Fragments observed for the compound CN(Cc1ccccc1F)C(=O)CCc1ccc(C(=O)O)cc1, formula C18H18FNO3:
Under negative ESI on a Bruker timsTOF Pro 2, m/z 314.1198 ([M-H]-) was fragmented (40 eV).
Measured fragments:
95.029|34 103.055|9 109.044|4 116.050|5 131.050|6 137.040|6 144.044|3 149.029|100 159.072|5 160.076|4 162.092|19 164.052|46 174.097|2
